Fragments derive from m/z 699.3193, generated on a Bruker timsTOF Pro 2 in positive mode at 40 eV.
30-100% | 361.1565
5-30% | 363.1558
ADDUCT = [2M+Na]+
FORMULA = C17H26N2O3S
